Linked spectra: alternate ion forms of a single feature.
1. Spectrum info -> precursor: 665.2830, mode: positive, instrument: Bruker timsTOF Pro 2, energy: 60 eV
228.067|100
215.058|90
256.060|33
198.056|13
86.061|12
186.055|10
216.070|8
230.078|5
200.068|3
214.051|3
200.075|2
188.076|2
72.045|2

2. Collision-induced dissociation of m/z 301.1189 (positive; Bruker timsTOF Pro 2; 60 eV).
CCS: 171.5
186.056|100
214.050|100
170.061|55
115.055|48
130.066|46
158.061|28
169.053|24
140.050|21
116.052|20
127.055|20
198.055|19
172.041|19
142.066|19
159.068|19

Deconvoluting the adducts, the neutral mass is 332.1379 from 665.2830 as [2M+H]+, 332.1378 from 301.1189 as [M+H-CH3OH]+.
Proposed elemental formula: C17H20N2O5
Major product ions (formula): from the [2M+H]+ precursor, 256.060 C14H10NO4+, 228.067 C13H10NO3+, 198.056 C12H8NO2+, 186.055 C11H8NO2+, 86.061 C4H8NO+
Top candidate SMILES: CCNC(=O)COc1cccc(NC(=O)c2ccc(COC)o2)c1
Which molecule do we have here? N-{3-[(ethylcarbamoyl)methoxy]phenyl}-5-(methoxymethyl)furan-2-carboxamide
